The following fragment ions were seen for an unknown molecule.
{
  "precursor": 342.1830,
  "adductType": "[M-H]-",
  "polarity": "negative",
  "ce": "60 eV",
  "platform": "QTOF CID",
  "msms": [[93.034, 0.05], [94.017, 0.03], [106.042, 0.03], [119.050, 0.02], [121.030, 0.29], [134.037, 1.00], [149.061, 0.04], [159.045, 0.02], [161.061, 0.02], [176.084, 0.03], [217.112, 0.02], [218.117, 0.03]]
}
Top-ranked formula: C19H25N3O3
Structure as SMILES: COc1ccc(CCC2CCCCN2C(=O)c2cc[nH]n2)cc1OC
